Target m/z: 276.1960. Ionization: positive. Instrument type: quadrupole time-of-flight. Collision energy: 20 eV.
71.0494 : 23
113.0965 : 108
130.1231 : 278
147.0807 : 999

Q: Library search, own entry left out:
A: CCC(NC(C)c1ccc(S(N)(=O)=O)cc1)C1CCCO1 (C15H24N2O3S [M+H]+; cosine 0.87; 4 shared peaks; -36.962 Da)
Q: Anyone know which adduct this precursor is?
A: [M+H]+
Q: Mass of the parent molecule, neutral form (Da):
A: 275.1885
Q: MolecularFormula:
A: C17H25NO2
Q: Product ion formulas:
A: 147.0807 C10H11O+; 130.1231 C7H16NO+; 113.0965 C7H13O+
Q: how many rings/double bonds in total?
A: 6
Q: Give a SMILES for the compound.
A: C1CCOC1C(CC)NC1CCCc2ccc(O)cc21
